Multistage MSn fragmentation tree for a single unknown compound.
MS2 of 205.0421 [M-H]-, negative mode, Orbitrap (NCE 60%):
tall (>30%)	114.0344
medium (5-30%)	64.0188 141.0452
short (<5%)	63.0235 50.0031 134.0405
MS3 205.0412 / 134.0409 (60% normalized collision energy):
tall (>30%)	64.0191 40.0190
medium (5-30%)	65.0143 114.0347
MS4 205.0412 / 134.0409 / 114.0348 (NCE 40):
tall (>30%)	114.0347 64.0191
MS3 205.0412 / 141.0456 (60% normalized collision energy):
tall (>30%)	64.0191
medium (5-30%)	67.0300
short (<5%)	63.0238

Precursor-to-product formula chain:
C10H6FN2O2-, minus CHFO2 gives C9H5N2-
Which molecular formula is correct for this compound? C10H7FN2O2. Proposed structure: O=C(O)c1ccc(-n2cccn2)c(F)c1.
